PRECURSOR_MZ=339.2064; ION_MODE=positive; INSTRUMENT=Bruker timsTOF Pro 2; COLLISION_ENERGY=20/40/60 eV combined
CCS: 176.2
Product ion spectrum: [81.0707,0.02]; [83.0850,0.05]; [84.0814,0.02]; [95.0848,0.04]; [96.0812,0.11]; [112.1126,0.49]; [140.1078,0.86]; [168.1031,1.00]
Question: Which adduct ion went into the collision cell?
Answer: [M+H]+
Question: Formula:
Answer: C21H26N2O2
Question: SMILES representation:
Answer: O=C(CN1CCCCCCC1=O)NCCc1ccc2ccccc2c1
